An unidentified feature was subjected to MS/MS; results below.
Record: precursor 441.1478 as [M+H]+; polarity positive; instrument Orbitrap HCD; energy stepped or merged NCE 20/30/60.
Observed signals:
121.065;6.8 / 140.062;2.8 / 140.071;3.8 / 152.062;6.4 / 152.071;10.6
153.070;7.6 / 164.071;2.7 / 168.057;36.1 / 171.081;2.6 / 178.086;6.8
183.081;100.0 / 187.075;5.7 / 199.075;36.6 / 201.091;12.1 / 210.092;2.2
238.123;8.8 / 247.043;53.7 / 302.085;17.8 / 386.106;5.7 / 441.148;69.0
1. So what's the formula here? C23H24N2O5S
2. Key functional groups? methoxy, sulfonamide, benzene ring, pyridine
3. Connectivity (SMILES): COc1ccc(-c2ccc(S(=O)(=O)N3CC(Oc4cc(C)n(C)c(=O)c4)C3)cc2)cc1
